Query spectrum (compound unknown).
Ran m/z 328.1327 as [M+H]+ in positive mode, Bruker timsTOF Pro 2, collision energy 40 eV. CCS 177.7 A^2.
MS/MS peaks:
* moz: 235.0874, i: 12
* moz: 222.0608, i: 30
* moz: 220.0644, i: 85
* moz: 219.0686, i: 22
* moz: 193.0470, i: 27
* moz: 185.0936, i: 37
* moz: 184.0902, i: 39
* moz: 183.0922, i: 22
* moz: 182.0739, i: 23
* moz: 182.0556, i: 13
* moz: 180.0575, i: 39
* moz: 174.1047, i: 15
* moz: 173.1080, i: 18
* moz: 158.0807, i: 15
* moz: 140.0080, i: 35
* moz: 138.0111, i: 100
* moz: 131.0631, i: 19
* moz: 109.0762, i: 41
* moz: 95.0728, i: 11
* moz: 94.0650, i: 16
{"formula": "C17H18ClN5", "groups": "aniline nitrogen, benzene ring, pyrazole, pyrimidine, aryl chloride", "smiles": "CC(C)c1c(NCc2cncnc2)cnn1-c1ccccc1Cl"}
